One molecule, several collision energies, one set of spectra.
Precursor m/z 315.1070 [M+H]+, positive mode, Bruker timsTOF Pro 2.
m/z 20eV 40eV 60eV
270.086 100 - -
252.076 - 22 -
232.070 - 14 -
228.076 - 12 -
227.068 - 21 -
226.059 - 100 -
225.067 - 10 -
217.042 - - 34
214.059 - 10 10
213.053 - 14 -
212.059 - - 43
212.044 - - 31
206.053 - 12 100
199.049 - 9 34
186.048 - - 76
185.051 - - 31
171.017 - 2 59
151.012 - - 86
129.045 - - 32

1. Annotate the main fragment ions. 270.086 C12H11F3N3O+, 252.076 C12H9F3N3+, 232.070 C9H9F3N3O+, 228.076 C12H10N3O2+, 226.059 C10H7F3N3+, 214.059 C9H7F3N3+, 212.044 C9H5F3N3+, 199.049 C11H7N2O2+
2. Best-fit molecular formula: C13H13F3N4O2
3. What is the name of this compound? (2R,3S)-4-[3-cyano-6-(trifluoromethyl)pyridin-2-yl]-2-methylmorpholine-3-carboxamide
4. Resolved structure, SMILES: CC1OCCN(c2nc(C(F)(F)F)ccc2C#N)C1C(N)=O
